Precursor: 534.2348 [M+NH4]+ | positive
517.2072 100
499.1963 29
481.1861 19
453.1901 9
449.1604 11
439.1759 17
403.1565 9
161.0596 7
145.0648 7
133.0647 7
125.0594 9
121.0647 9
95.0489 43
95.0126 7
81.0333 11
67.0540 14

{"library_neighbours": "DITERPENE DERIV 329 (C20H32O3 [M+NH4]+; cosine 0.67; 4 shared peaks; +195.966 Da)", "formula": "C27H32O10", "class": "Lipids and lipid-like molecules > Fatty Acyls > Eicosanoids", "np_class": "Terpenoids > Triterpenoids", "groups": "ester, lactone, ketone, alcohol, methoxy, furan, epoxide", "smiles": "COC(=O)C(O)C1C2(C)CC3(O)C(C(=O)C2O)C24OC25CC(=O)OC(c2ccoc2)C5(C)CCC4C13C", "main_family": "Meliaceae", "instrument": "Orbitrap ID-X, MSn scans merged into one pseudo-MS2", "collision_energy": "stepped or merged NCE 15/20/40/60"}
